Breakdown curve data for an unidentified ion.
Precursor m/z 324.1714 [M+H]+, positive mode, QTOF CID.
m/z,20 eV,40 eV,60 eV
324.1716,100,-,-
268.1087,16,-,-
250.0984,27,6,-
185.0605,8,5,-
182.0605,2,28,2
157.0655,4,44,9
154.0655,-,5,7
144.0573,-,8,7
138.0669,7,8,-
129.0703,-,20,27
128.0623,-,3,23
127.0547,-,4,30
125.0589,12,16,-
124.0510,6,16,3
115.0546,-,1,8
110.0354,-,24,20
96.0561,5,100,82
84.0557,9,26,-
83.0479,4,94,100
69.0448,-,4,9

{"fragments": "268.1087 C15H14N3O2+; 250.0984 C15H12N3O+; 182.0605 C12H8NO+; 157.0655 C11H9O+; 129.0703 C10H9+; 128.0623 C10H8+; 127.0547 C10H7+; 124.0510 C5H6N3O+", "formula": "C19H21N3O2", "smiles": "CC(C)Cn1nccc1NC(=O)COc1cccc2ccccc12"}
